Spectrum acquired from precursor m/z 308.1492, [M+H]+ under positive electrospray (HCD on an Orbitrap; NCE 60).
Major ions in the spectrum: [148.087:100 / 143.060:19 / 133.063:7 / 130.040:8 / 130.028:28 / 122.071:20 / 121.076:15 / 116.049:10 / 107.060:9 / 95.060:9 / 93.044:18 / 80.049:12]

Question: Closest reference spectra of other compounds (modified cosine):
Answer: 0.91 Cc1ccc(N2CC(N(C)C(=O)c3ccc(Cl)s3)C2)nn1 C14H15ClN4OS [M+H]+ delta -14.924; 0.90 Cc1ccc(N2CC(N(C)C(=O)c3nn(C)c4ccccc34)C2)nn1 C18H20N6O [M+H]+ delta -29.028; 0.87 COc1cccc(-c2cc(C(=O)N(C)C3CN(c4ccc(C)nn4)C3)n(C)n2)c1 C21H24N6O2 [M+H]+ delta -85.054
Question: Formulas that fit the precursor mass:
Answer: C16H21NO5 (-0.2 ppm), C12H17F4N5 (-0.3 ppm), C17H25NS2 (-3.0 ppm), C9H18F5N5O (-4.0 ppm), C17H17N5O (-4.5 ppm); 13 CHNOPSFCl formulas within 5 ppm
Question: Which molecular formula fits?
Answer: C17H17N5O
Question: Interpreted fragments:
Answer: 148.087 C8H10N3+, 130.028 C8H4NO+, 122.071 C6H8N3+
Question: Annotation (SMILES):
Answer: Cc1ccc(N2CC(N(C)C(=O)c3ccc(C#N)cc3)C2)nn1
